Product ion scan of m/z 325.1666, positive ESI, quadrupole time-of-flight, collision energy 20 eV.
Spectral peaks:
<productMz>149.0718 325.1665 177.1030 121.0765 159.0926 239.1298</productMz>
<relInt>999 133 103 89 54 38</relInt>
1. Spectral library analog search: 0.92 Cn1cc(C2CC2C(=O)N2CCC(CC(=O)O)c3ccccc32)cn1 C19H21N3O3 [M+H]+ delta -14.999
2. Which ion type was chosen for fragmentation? [M+H]+
3. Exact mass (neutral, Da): 324.1586
4. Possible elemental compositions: C18H20N4O2 (+2.2 ppm), C18H28OS2 (+3.6 ppm), C12H22F2N4O4 (-4.9 ppm), C16H30Cl2O2 (-9.1 ppm); 34 CHNOPSFCl formulas within 10 ppm
5. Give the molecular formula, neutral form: C18H20N4O2
6. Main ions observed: 177.1030 C10H13N2O+, 149.0718 C8H9N2O+, 121.0765 C7H9N2+
7. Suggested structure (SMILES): c1c(C2CC2C(=O)N2CC(C)C(=O)Nc3ccccc32)cnn1C
